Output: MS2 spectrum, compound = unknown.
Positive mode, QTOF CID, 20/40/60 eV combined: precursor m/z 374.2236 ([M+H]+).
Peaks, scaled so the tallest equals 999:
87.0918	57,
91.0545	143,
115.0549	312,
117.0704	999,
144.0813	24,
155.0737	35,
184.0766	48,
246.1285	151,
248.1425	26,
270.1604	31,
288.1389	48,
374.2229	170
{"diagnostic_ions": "91.0545 = benzyl/tropylium", "formula": "C24H27N3O", "groups": "amide; tertiary amine; benzene ring; indole; piperazine", "smiles": "O=C(CCc1c[nH]c2ccccc12)N1CCN(CC=Cc2ccccc2)CC1"}
